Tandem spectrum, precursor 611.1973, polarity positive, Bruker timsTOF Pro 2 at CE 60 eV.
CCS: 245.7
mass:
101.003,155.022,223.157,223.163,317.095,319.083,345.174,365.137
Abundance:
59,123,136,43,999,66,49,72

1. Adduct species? [2M+Na]+
2. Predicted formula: C14H18N2O3S
3. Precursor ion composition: C28H36N4NaO6S2+
4. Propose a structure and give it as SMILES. C1C(C)C1C(=O)Nc1ccc(C(=O)N=S(C)(C)=O)cc1
